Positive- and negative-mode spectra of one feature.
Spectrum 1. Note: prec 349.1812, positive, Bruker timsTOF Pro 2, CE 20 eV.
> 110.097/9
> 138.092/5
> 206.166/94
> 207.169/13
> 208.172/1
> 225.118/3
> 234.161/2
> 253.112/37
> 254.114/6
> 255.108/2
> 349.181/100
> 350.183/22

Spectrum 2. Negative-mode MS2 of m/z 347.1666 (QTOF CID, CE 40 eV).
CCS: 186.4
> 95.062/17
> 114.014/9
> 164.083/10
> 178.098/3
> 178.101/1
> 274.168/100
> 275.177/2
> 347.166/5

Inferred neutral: 348.1739 from 349.1812 as [M+H]+, 348.1739 from 347.1666 as [M-H]-
Suggest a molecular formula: C16H24N6OS. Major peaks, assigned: from the [M+H]+ precursor, 253.112 C11H17N4OS+; 206.166 C12H20N3+; 138.092 C8H12NO+; 110.097 C7H12N+. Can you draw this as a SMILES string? Cc1cc(C)n(CC2CCCCN2CC(=O)Nc2nnc(C)s2)n1.
